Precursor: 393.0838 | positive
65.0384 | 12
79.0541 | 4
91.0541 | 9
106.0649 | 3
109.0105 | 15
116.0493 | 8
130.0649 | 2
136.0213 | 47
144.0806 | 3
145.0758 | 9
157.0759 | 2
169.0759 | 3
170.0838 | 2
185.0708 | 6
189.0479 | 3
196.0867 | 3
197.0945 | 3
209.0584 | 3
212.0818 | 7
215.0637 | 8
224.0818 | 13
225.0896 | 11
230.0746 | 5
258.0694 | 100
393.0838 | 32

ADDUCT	[M+H]+
FORMULA	C20H16N4OS2
GROUPS	amide, thioether, benzene ring, pyrazole, thiazole
SMILES	Cc1ccccc1-n1nc2c(c1NC(=O)c1nc3ccccc3s1)CSC2
INSTRUMENT	Orbitrap ID-X, MSn scans merged into one pseudo-MS2
COLLISION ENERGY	NCE 20/30/40/60 merged
